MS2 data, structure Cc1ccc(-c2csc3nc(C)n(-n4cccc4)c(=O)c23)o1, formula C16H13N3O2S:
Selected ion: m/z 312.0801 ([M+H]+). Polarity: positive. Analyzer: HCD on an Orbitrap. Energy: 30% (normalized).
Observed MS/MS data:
312.0802=36
284.0853=8
270.0694=29
246.0455=100
245.0377=25
242.0748=4
229.0431=18
218.0510=6
217.0430=17
205.0191=54
204.0353=7
203.0274=20
201.0480=6
187.0324=7
176.0529=3
175.0324=4
174.0373=3
107.0602=34
